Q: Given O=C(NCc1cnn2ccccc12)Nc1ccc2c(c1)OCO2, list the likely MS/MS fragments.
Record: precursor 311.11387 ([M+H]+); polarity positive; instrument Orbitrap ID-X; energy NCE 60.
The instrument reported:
mass	RelativeIntensity	label
104.04969	18	C7H6N+
110.06031	3	C6H8NO+
119.06072	21	C7H7N2+
131.06078	100	C8H7N2+
147.05577	3	C8H7N2O+
174.06705	3	C9H8N3O+
